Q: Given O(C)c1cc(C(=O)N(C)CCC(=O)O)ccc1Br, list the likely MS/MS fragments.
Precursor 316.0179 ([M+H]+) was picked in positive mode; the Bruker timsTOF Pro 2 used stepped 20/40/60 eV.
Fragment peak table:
76.031, int 4 "C6H4+";
77.039, int 8 "C6H5+";
78.047, int 30 "C6H6+";
154.950, int 21 "C6H4Br+";
156.965, int 3 "C6H6Br+";
169.937, int 16 "C6H3BrO+";
184.960, int 21 "C7H6BrO+";
198.976, int 3;
212.955, int 100 "C8H6BrO2+";
298.007, int 3 "C12H13BrNO3+";
316.018, int 4 "C12H15BrNO4+"
